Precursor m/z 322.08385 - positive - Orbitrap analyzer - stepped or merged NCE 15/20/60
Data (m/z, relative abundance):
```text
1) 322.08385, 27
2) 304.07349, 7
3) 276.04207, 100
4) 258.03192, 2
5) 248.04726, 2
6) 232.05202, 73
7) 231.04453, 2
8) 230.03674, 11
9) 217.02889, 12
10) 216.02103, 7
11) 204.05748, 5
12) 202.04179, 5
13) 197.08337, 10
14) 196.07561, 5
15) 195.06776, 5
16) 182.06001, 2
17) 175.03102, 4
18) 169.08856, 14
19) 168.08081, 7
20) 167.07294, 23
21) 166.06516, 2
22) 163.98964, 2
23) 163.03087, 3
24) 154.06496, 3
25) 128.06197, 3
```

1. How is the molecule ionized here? [M+H]+
2. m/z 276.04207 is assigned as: C14H11ClNO3+
3. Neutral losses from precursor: C2H6O (ethanol) to 276.04207
4. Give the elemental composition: C16H16ClNO4
5. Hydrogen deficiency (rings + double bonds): 9
6. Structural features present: carboxylic acid, ester, benzene ring, aryl chloride
7. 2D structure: CCOC(=O)c1cc(-c2cc(Cl)ccc2C(=O)O)n(C)c1C
